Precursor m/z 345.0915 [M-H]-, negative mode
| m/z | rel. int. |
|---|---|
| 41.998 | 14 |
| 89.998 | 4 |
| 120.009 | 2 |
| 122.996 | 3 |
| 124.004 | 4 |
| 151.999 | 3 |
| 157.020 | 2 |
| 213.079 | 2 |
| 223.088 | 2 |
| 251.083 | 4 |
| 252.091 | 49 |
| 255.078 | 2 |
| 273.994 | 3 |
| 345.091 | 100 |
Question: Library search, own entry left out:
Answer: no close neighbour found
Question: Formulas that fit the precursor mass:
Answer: C17H18N2O4S (+0.1 ppm), C20H14F4O (+2.0 ppm), C14H19FN2O5S (-3.2 ppm), C14H16F2N2O6 (+3.3 ppm), C12H18F4N2O3S (+3.9 ppm); 48 CHNOPSFCl formulas within 5 ppm
Question: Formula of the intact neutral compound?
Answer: C17H18N2O4S
Question: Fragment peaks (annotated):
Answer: 252.091 C15H12N2O2-, 251.083 C15H11N2O2-, 89.998 C5NO-, 41.998 CNO-
Question: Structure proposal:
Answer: CCS(=O)(=O)c1c[nH]c(=O)c(C(=O)N2CCCc3ccccc32)c1
Question: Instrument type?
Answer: Orbitrap ID-X
Question: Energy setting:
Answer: stepped or merged NCE 20/45/60
